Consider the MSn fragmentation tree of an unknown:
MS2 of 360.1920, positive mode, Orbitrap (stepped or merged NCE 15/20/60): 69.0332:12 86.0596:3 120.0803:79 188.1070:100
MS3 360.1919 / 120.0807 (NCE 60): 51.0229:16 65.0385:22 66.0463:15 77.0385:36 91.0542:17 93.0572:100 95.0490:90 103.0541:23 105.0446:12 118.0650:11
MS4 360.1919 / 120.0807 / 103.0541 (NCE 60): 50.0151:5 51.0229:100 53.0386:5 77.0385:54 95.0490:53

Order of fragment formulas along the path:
C19H26N3O4+, minus C11H16N2O4 gives C8H10N+, minus H3N gives C8H7+
Q: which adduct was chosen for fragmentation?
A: [M+H]+
Q: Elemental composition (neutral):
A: C19H25N3O4
Q: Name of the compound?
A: (2R,4R)-1-acetyl-N-[1-(4-cyclopropaneamidophenyl)ethyl]-4-hydroxypyrrolidine-2-carboxamide
Q: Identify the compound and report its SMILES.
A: CC(=O)N1CC(O)CC1C(=O)NC(C)c1ccc(NC(=O)C2CC2)cc1
